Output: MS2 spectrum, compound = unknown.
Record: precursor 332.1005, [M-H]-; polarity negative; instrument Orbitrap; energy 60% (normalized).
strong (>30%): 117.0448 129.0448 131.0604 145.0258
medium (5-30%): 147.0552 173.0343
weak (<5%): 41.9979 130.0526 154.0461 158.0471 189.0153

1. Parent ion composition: C17H13F3N3O-
2. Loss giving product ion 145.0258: C10H9N3O
3. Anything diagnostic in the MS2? 41.9979 = cyanate
4. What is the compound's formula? C17H14F3N3O
5. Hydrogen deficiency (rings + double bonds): 11
6. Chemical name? 2-{1H-PYRROLO[2,3-B]PYRIDIN-3-YL}-N-{[4-(TRIFLUOROMETHYL)PHENYL]METHYL}ACETAMIDE
7. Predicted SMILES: O=C(Cc1c[nH]c2ncccc12)NCc1ccc(C(F)(F)F)cc1
